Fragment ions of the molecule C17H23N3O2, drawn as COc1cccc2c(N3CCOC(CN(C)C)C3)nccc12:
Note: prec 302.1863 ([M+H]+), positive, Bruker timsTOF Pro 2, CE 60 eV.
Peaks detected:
103.055 <0.33>
117.058 <0.32> <C8H7N+>
130.065 <0.28> <C9H8N+>
145.053 <0.49> <C9H7NO+>
156.068 <0.17> <C10H8N2+>
157.076 <0.34> <C10H9N2+>
158.085 <1.00> <C10H10N2+>
169.076 <0.18> <C11H9N2+>
170.084 <0.21> <C11H10N2+>
184.064 <0.31> <C11H8N2O+>
185.071 <0.41> <C11H9N2O+>
186.079 <0.91> <C11H10N2O+>
197.072 <0.13> <C12H9N2O+>
198.079 <0.21> <C12H10N2O+>
199.087 <0.27> <C12H11N2O+>
201.103 <0.14> <C12H13N2O+>
Ion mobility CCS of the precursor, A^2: 168.7
